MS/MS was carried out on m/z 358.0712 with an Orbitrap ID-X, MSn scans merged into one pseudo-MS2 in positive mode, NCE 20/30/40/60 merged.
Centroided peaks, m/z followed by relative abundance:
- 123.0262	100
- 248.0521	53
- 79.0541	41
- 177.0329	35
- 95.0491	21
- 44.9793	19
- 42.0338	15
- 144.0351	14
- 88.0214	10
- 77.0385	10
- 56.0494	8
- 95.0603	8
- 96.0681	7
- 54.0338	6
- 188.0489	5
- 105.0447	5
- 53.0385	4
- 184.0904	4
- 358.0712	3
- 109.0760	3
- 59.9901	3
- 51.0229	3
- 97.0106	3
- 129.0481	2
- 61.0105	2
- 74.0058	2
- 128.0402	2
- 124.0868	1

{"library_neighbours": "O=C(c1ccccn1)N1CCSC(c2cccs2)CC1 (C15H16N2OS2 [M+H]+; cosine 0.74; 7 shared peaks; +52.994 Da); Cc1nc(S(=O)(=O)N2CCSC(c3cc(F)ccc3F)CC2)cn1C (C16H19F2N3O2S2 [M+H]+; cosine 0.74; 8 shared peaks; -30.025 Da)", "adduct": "[M+H]+", "formula": "C14H19N3O2S3", "rdbe": "7", "smiles": "Cc1nc(S(=O)(=O)N2CCSC(c3cccs3)CC2)cn1C"}
